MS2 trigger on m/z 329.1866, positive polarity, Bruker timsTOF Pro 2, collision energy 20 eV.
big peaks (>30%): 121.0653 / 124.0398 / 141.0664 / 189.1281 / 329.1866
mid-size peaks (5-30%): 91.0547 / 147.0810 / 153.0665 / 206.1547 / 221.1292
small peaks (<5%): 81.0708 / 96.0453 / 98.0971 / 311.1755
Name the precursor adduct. [M+H]+
Anyone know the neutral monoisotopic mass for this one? 328.1787
What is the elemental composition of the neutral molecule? C19H24N2O3
Write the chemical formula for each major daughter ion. 189.1281 C13H17O+; 153.0665 C7H9N2O2+; 141.0664 C6H9N2O2+; 124.0398 C6H6NO2+; 121.0653 C8H9O+
Structural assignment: COc1ccccc1C1CCC(C)CN1C(=O)Cc1cc(C)on1
